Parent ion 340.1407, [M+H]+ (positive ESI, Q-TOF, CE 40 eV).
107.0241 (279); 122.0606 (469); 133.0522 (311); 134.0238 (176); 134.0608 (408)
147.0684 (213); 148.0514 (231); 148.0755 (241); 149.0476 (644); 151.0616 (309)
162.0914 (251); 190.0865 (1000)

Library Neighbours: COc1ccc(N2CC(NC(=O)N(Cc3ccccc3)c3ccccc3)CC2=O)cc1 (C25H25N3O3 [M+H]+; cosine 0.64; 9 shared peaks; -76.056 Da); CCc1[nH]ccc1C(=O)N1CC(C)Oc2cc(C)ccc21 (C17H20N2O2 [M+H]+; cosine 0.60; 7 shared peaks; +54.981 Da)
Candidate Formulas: C17H17N5O3 (+0.8 ppm), C9H18F5N5O3 (+1.3 ppm), C13H23ClFN3O4 (-7.9 ppm), C17H22FNO3S (+8.8 ppm); 49 CHNOPSFCl formulas within 10 ppm
Formula: C17H17N5O3
Fragments: 190.0865 C11H12NO2+; 149.0476 C6H5N4O+; 122.0606 C7H8NO+
Rdbe: 12
Smiles: COc1ccc(N2CC(Nc3ncnc4onc(C)c34)CC2=O)cc1
